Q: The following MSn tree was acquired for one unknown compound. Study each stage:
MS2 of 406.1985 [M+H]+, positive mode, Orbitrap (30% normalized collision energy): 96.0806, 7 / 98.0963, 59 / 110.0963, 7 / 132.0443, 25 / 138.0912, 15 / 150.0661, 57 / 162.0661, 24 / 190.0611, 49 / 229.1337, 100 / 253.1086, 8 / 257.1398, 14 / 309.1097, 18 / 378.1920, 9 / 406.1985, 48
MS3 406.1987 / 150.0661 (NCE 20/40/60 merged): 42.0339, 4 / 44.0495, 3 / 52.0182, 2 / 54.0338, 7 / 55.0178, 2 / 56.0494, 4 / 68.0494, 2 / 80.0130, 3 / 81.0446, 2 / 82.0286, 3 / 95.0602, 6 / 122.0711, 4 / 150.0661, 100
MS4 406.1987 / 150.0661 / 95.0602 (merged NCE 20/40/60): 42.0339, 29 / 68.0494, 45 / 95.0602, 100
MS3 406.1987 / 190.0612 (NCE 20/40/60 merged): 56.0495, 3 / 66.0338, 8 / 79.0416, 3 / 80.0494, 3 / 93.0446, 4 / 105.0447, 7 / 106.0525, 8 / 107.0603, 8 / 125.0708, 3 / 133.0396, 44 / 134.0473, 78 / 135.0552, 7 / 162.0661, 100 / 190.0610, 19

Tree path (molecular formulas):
C21H24N7O2+, minus C14H16N4O gives C7H8N3O+, minus C2HNO gives C5H7N2+
Which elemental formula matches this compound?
C21H23N7O2
SMILES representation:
Cc1cn2nc(OCC3CCN(C(=O)Cn4nnc5ccccc54)CC3)ccc2n1
